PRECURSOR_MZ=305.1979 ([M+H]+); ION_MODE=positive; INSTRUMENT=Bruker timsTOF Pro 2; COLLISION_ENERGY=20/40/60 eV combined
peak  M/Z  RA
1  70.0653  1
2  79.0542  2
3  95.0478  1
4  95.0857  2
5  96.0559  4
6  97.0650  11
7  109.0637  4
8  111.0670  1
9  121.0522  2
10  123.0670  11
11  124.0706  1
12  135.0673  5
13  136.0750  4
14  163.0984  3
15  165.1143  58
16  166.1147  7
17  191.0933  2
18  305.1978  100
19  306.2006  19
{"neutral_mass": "304.1899", "precursor_ion": "C16H25N4O2+", "fragments": "165.1143 C8H13N4+; 136.0750 C8H10NO+; 135.0673 C6H7N4+; 123.0670 C5H7N4+; 97.0650 C6H9O+", "formula": "C16H24N4O2", "groups": "amide; aniline nitrogen; pyrrolidine; pyrimidine", "smiles": "O=C(CCC1CCCOC1)Nc1cncnc1N1CCCC1"}
